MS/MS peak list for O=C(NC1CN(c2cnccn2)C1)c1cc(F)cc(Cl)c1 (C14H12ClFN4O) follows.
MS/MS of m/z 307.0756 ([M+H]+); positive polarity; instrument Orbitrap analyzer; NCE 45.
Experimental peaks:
BIG PEAKS:
134.0710 [C7H8N3+]
MID-SIZE PEAKS:
107.0601 [C6H7N2+] 108.0553 [C5H6N3+] 156.9849 [C7H3ClFO+]
SMALL PEAKS:
81.0444 [C4H5N2+] 96.0553 [C4H6N3+] 97.0393 [C4H5N2O+] 152.0817
